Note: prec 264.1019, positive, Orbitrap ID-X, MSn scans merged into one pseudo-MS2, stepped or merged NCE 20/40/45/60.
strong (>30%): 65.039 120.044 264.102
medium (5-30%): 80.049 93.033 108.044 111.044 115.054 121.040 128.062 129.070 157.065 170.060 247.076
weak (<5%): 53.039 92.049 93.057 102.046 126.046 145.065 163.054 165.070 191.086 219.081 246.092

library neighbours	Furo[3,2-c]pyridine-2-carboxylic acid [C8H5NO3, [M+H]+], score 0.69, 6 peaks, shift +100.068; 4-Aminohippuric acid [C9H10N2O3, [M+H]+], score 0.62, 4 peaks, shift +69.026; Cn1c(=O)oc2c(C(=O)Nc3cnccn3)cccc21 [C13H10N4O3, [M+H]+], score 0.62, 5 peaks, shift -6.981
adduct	[M+H]+
formula	C17H13NO2
class	Naphthalenes / Naphthols and derivatives
smiles	Oc1ccccc1N=Cc1c(O)ccc2ccccc12
name	HAMNO
